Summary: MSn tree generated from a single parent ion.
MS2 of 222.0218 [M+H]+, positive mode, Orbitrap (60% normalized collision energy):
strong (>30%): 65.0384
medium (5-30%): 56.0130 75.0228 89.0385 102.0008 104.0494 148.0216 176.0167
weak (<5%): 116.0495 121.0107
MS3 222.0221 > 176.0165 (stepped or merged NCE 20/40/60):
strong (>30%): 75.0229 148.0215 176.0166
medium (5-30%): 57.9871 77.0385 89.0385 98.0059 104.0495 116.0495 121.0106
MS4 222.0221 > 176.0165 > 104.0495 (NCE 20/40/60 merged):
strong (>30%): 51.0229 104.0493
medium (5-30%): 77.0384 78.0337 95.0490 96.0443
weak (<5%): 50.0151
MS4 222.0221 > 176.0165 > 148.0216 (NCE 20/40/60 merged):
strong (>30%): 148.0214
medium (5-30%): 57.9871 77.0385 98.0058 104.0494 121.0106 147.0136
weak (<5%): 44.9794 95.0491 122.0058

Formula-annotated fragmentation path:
C10H8NO3S+ -(CH2O2)-> C9H6NOS+ -(CO)-> C8H6NS+
Question: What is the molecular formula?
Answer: C10H7NO3S
Question: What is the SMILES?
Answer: O=C(O)c1cccc(Oc2nccs2)c1
